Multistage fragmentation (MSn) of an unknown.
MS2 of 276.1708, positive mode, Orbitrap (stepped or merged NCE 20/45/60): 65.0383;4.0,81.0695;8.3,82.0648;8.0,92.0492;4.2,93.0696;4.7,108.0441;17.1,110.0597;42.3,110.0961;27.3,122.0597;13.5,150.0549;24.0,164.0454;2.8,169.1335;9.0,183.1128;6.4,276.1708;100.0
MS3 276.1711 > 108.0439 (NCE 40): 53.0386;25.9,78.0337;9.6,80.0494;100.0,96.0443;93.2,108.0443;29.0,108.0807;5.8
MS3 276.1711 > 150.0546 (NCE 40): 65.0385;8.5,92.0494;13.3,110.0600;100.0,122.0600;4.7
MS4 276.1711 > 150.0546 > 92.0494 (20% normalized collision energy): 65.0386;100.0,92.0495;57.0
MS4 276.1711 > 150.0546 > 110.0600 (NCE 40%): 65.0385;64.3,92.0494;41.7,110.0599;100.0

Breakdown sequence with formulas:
C15H22N3O2+ -(C9H16N2O)-> C6H6NO+
C15H22N3O2+ -(C7H14N2)-> C8H8NO2+ -(C2H2O2)-> C6H6N+
C15H22N3O2+ -(C7H14N2)-> C8H8NO2+ -(C2O)-> C6H8NO+
Adduct	[M+H]+
Formula	C15H21N3O2
Smiles	O=C(COCc1ccccn1)NC12CCCC1NCC2
Name	N-{octahydrocyclopenta[b]pyrrol-3a-yl}-2-[(pyridin-2-yl)methoxy]acetamide
